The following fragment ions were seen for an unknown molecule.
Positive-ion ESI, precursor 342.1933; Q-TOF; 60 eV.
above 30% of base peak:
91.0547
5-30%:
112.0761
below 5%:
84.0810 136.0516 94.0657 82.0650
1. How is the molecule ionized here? [M+H]+
2. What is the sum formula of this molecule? C18H23N5O2
3. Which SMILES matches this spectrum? Cc1cc(NC(=O)N2CCC(C(N)=O)CC2)n(Cc2ccccc2)n1
